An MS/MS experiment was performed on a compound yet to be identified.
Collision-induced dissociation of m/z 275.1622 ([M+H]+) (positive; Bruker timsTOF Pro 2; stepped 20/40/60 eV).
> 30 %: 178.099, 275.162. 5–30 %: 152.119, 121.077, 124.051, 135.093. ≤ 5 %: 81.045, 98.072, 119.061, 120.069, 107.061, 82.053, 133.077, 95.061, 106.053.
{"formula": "C13H18N6O", "groups": "urea, imidazole, pyrazole", "name": "1-({5H,6H,7H,8H-imidazo[1,2-a]pyridin-7-yl}methyl)-3-(1-methyl-1H-pyrazol-5-yl)urea", "smiles": "Cn1nccc1NC(=O)NCC1CCn2ccnc2C1"}
